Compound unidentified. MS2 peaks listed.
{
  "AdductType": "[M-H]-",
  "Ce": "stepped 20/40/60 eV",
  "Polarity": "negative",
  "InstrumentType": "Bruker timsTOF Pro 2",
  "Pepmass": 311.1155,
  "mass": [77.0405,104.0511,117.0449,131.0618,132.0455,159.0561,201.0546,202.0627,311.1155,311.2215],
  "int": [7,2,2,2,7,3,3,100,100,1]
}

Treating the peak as [M-H]- leaves a neutral of 311.1155 + 1.0073 = 312.1228 Da.
We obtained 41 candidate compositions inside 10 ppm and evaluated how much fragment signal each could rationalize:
C9H16N10OS -0.5 ppm, 100%
C16H16N4O3 +1.7 ppm, 100%
C13H17FN4O4 -1.9 ppm, 100%
C16H16F4N2 -7.0 ppm, 100%
Coverage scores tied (C16H16N4O3, C16H16F4N2); formula set to C16H16N4O3 (+1.7 ppm, RDBE 11).
Working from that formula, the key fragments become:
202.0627 C10H8N3O2-, loss of C6H7NO
159.0561 C9H7N2O-, loss of C7H8N2O2
77.0405 C6H5-, loss of C10H10N4O3
Bond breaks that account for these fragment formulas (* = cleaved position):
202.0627 *NC(=O)c1nn(-c2ccccc2)cc1O
159.0561 *c1nn(-c2ccccc2)cc1O
77.0405 *c1ccccc1
Our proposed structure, Cc1noc(C)c1CNC(=O)c1nn(-c2ccccc2)cc1O, matches the formula C16H16N4O3.
